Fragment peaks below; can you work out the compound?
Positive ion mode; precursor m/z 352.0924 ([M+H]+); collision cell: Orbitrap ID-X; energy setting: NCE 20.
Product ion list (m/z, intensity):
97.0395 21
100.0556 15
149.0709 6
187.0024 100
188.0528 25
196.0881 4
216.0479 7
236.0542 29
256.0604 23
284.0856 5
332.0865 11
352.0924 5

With [M+H]+ as the ion type, we get M = 352.0924 - 1.0073 = 351.0851.
5 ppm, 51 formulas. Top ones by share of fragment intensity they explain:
C16H15F2N3O2S -0.5 ppm, 100%
C11H16ClF2N7S +1.9 ppm, 91%
C11H10FN9O4 +3.3 ppm, 100%
C13H16F3N3O3S -3.8 ppm, 97%
Equal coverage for C16H15F2N3O2S and C11H10FN9O4 in the MS/MS; the formula we report is C16H15F2N3O2S (-0.5 ppm, RDBE 10).
Subformula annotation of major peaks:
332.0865 C16H15FN3O2S+, loss of hydrogen fluoride (FH)
256.0604 C12H12F2NOS+, loss of C4H4N2O
236.0542 C12H11FNOS+, loss of C4H5FN2O
216.0479 C12H10NOS+, loss of C4H6F2N2O
188.0528 C11H10NS+, loss of C5H6F2N2O2
187.0024 C8H5F2OS+, loss of C8H11N3O
97.0395 C4H5N2O+, loss of C12H11F2NOS
So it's O=C(c1ccccc1SC(F)F)N1CCC(Oc2ccncn2)C1, which fits C16H15F2N3O2S.
